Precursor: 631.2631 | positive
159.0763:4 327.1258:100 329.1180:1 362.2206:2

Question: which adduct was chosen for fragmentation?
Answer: [2M+Na]+
Question: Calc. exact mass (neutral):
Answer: 304.1358
Question: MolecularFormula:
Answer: C15H20N4OS
Question: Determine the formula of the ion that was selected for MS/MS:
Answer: C30H40N8NaO2S2+
Question: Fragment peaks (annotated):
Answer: 327.1258 C15H20N4NaOS+
Question: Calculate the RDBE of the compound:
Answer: 8
Question: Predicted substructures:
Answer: thiazole
Question: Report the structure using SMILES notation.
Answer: CC1CCc2c(sc(=O)n2Cc2nnc(C3CC3)n2C)C1
Question: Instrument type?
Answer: Bruker timsTOF Pro 2
Question: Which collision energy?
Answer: stepped 20/40/60 eV
Question: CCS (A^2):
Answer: 252.3
